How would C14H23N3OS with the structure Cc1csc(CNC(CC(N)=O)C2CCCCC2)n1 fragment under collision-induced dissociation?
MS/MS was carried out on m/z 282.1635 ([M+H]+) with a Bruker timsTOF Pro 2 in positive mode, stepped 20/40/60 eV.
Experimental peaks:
30-100% | 223.1270	112.0219
5-30% | 100.0217	95.0857	124.1127	282.1636	72.0029	129.0487	183.1499	225.1234
0-5% | 70.9951	154.1232
